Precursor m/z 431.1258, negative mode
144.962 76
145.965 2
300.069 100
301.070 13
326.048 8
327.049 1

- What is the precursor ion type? [M+HCOO]-
- Molecular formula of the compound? C17H24Cl2N4O2
- Annotated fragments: 326.048 C14H14Cl2N3O2-, 300.069 C13H16Cl2N3O-, 144.962 C6H3Cl2-
- Give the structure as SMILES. CC(C)NC(=O)NCCN1CCC(NC(=O)c2cc(Cl)cc(Cl)c2)C1
- Instrument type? Bruker timsTOF Pro 2
- Energy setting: 40 eV
- CCS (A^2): 200.2
